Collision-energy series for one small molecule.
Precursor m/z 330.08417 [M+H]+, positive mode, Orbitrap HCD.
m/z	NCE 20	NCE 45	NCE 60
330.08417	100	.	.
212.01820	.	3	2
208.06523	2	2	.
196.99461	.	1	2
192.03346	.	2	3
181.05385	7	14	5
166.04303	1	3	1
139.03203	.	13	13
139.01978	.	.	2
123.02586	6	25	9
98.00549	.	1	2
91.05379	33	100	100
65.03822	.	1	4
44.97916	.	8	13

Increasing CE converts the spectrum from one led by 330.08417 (C15H16N5S2+) to one led by 91.05379 (C7H7+).
1. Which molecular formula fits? C15H15N5S2
2. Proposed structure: CSc1nc(C)cc(-n2cnc(SCc3ccccc3)n2)n1
